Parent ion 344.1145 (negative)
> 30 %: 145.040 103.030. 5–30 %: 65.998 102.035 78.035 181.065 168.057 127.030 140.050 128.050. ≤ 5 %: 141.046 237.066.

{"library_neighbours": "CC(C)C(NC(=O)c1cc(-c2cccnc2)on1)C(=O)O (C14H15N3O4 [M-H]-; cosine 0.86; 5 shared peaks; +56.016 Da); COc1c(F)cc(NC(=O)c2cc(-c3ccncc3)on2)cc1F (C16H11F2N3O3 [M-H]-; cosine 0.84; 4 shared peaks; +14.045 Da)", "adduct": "[M-H]-", "neutral_mass": "345.1226", "candidate_formulas": "C14H16ClN9 (+0.2 ppm), C19H15N5O2 (-2.3 ppm), C17H14F3N5 (+4.8 ppm), C14H21ClFN5S (+8.0 ppm); 67 CHNOPSFCl formulas within 10 ppm", "formula": "C19H15N5O2", "name": "N-methyl-N-(5-phenyl-1H-pyrazol-3-yl)-5-(pyridin-3-yl)-1,2-oxazole-3-carboxamide", "smiles": "CN(C(=O)c1cc(-c2cccnc2)on1)c1cc(-c2ccccc2)[nH]n1", "instrument": "Bruker timsTOF Pro 2", "collision_energy": "60 eV", "ccs": "180.0"}
